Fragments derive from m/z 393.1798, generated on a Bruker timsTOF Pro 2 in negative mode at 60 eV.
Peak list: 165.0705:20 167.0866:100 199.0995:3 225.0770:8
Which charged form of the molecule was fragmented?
[M+HCOO]-
What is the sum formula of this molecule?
C22H24N2O2
Best-matching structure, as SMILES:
Cc1noc(C)c1CCC(=O)NCC(c1ccccc1)c1ccccc1
